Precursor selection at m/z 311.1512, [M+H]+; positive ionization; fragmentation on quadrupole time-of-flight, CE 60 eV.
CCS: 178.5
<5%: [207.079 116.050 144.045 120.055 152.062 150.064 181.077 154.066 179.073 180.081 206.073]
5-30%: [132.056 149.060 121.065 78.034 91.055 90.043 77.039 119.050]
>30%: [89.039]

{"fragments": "149.060 C9H9O2+; 132.056 C7H6N3+; 89.039 C7H5+", "diagnostic_ions": "91.055 = benzyl/tropylium; 77.039 = phenyl", "formula": "C17H18N4O2", "rdbe": "11", "smiles": "COCc1cccc(C(=O)N(C)Cc2nnc3ccccn23)c1"}
